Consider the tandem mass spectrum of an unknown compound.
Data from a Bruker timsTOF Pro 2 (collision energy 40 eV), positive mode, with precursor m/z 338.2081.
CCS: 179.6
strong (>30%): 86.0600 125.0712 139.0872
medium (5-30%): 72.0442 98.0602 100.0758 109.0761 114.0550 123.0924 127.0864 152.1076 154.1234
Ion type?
[M+H]+
Empirical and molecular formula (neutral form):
C17H27N3O4
Please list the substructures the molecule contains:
amide; alcohol; morpholine; pyrazole
Structure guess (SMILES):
Cc1nn(C)c(C)c1OCC(=O)N1CCOCC1C1CCCC1O
